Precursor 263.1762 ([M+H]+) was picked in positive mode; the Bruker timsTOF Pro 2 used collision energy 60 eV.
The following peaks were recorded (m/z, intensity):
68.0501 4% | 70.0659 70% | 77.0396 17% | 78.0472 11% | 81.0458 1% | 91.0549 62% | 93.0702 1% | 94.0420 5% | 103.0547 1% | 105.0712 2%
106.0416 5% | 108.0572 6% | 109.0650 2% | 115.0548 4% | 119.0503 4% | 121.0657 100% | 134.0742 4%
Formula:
C15H22N2O2
Q: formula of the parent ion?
C15H23N2O2+
Can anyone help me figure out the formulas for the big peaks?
121.0657 C8H9O+, 91.0549 C7H7+, 70.0659 C4H8N+
Which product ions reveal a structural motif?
91.0549 = benzyl/tropylium; 77.0396 = phenyl; 70.0659 = pyrrolinium (proline/pyrrolidine immonium)
Give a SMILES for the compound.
COc1cccc(CC(C)NC(=O)C2CCCN2)c1
Which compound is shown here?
N-[1-(3-methoxyphenyl)propan-2-yl]pyrrolidine-2-carboxamide
